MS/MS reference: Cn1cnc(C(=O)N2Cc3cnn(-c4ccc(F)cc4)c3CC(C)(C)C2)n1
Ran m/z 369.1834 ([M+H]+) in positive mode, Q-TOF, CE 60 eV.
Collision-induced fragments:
110.036 → 27
115.055 → 36
135.053 → 44
148.056 → 27
161.064 → 30
162.072 → 100
172.056 → 29
174.060 → 67
